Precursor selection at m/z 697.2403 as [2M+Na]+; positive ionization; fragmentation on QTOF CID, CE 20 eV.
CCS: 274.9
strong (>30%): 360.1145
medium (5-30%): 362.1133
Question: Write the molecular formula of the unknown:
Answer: C19H19N3OS
Question: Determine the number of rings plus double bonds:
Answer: 12
